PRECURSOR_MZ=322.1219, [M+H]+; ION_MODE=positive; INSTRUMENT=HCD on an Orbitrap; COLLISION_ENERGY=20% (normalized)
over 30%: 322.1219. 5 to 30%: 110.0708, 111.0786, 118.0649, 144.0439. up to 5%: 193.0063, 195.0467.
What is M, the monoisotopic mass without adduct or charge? 321.1147. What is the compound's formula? C15H19N3O3S. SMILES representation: Cc1n[nH]c(C)c1NS(=O)(=O)c1ccc2c(c1)CC(C)(C)O2.
